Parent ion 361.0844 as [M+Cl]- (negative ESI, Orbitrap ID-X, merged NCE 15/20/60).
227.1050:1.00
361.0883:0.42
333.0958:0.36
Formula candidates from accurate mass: C19H18O5 (-1.3 ppm), C14H19ClN4O3 (+1.3 ppm), C14H21F3O3S (-4.1 ppm), C13H24Cl2N2O3 (-4.3 ppm), C8H20ClN8O2P (+4.5 ppm); 32 CHNOPSFCl formulas within 5 ppm. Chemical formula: C14H19ClN4O3. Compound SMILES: CNC(=O)CC1CN(C(=O)NCc2ncccc2Cl)CC1O.
